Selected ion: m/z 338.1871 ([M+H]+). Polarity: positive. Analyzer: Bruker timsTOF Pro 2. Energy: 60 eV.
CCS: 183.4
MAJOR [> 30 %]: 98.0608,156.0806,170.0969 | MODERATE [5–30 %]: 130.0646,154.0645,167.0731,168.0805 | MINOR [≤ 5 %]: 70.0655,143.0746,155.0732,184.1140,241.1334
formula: C20H23N3O2
groups: amide; lactam; benzene ring; pyridine; piperidine
smiles: c1nccc2c(C3CCN(C(=O)C4CCC(=O)N4C)CC3)cccc12
